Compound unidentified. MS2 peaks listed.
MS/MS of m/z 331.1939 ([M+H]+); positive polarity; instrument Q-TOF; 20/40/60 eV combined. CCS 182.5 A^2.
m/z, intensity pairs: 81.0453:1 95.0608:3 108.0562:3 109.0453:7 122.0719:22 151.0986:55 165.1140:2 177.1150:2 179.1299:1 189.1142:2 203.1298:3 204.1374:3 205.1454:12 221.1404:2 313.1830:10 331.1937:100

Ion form [M+H]+; neutral M computed as 331.1939 - 1.0073 = 330.1866.
28 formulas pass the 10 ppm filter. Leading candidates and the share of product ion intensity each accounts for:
C16H28FN2O2P -1.9 ppm, 100%
C17H28ClFN2O -2.4 ppm, 98%
C18H23FN4O +3.1 ppm, 100%
C17H27FO5 +7.2 ppm, 95%
Equal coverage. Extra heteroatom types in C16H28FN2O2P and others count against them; C18H23FN4O stands (+3.1 ppm, RDBE 9).
Fragments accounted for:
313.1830 C18H22FN4+, loss of water (H2O)
109.0453 C7H6F+, loss of C11H18N4O; fluorobenzyl
Assign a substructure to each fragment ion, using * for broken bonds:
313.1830 *C1(Cc2cccc(F)c2)CCN(c2ccnc(N(C)C)n2)CC1
109.0453 *Cc1cccc(F)c1
The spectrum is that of 1-[2-(dimethylamino)pyrimidin-4-yl]-4-[(3-fluorophenyl)methyl]piperidin-4-ol, C18H23FN4O, SMILES CN(C)c1nccc(N2CCC(O)(Cc3cccc(F)c3)CC2)n1.
